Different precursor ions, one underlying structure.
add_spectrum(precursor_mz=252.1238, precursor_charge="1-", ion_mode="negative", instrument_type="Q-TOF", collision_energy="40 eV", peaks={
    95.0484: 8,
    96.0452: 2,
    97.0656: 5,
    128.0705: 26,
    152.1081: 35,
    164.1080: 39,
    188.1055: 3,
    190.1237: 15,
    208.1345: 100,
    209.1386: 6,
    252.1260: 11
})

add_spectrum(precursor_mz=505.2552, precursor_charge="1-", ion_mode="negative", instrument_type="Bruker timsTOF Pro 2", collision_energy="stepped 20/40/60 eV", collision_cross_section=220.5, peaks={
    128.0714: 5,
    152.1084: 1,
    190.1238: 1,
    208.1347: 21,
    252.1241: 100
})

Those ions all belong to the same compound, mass 253.1311 from 252.1238 as [M-H]-; 253.1312 from 505.2552 as [2M-H]-.
- What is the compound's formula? C13H19NO4
- Exercise: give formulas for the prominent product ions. from the [M-H]- precursor, 208.1345 C12H18NO2-; 190.1237 C12H16NO-; 164.1080 C10H14NO-; 152.1081 C9H14NO-; 128.0705 C6H10NO2-
- Identify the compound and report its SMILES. C12CCC(CC1C(=O)N1CCCC(C(=O)O)C1)O2
